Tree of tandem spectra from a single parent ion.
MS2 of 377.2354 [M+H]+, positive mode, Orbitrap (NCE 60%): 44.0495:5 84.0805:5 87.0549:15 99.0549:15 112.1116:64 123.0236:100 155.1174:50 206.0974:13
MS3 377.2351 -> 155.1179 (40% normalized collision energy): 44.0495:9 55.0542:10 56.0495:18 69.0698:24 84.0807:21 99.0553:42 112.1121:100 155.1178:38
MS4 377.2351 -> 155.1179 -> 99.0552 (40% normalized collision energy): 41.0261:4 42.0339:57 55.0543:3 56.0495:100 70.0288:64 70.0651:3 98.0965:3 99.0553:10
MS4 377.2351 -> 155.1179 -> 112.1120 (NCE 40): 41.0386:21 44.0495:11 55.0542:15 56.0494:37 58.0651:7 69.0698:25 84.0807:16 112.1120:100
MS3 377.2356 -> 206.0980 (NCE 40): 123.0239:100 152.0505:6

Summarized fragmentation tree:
C20H30FN4O2+ -(C12H15FN2O)-> C8H15N2O+ -(C4H8)-> C4H7N2O+
C20H30FN4O2+ -(C12H15FN2O)-> C8H15N2O+ -(CHNO)-> C7H14N+
C20H30FN4O2+ -(C8H17N3O)-> C12H13FNO+
1. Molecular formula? C20H29FN4O2
2. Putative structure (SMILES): O=C(NCCN1CCCCC1)NC1CCN(C(=O)c2ccccc2F)CC1
